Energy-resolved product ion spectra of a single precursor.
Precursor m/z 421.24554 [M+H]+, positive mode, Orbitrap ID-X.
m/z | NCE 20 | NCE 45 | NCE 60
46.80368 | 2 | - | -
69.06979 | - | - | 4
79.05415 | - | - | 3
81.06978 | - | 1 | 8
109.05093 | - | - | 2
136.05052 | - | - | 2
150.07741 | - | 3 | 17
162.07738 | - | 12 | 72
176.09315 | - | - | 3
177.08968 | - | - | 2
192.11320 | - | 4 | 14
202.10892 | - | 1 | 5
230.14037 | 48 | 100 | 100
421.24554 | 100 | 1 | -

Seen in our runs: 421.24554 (C22H29N8O+) tops the low-energy scan, 230.14037 (C12H16N5+) tops the high-energy scan.
{"fragments": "230.14037 C12H16N5+; 192.11320 C10H14N3O+; 162.07738 C7H8N5+; 150.07741 C6H8N5+", "formula": "C22H28N8O", "smiles": "Cc1cc(N2CCC(COc3ccc4nc(C(C)(C)C)cn4n3)CC2)n2ncnc2n1"}
